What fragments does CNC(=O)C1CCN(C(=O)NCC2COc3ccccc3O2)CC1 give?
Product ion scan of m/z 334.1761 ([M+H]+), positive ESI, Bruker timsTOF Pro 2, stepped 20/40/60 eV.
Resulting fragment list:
84.0816 21 C5H10N+
94.0659 5 C6H8N+
112.0764 100 C6H10NO+
126.0921 20 C7H12NO+
141.1034 2 C7H13N2O+
143.1187 6 C7H15N2O+
169.0976 48 C8H13N2O2+
334.1760 35 C17H24N3O4+
CCS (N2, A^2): 174.5
